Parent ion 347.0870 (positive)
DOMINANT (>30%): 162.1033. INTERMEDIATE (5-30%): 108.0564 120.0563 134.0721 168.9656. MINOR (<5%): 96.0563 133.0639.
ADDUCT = [M+H]+
FORMULA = C16H19BrN4
GROUPS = secondary amine; benzene ring; piperidine; aryl bromide
SMILES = Brc1ccccc1CNC1CCCN(c2cccnn2)C1
INSTRUMENT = Bruker timsTOF Pro 2
COLLISION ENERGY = 40 eV
CCS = 167.7
